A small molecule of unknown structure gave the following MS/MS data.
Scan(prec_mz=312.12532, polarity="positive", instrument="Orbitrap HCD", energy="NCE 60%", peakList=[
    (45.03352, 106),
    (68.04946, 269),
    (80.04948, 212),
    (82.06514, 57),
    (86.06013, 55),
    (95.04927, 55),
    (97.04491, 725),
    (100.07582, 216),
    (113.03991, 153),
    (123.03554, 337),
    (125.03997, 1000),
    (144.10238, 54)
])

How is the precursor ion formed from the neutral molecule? [M+H]+
What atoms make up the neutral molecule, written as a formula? C15H18FNO5
Structure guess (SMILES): COC(=O)C1CC(OC)CN1C(=O)COc1ccc(F)cc1
Substance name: methyl 1-(2-(4-fluorophenoxy)acetyl)-4-methoxypyrrolidine-2-carboxylate
